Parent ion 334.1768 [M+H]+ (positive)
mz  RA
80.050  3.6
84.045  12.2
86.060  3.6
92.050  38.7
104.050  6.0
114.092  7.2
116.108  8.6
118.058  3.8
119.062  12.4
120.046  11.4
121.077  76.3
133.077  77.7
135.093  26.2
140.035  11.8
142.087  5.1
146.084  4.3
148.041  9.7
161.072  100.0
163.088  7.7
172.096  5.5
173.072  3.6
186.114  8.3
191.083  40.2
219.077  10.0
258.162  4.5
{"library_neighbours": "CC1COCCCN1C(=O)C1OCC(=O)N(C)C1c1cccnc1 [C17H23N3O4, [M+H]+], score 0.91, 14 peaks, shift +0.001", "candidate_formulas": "C12H26F3N3O2S (-0.8 ppm), C9H25ClFN7O3 (+1.1 ppm), C17H23N3O4 (+2.0 ppm), C14H24F5NO2 (-9.6 ppm); 31 CHNOPSFCl formulas within 10 ppm", "formula": "C17H23N3O4", "precursor_ion": "C17H24N3O4+", "fragments": "161.072 C9H9N2O+; 133.077 C8H9N2+; 121.077 C7H9N2+", "smiles": "CC1CN(C(=O)C2OCC(=O)N(C)C2c2cccnc2)CCCO1", "instrument": "Bruker timsTOF Pro 2", "collision_energy": "40 eV", "ccs": "181.9"}
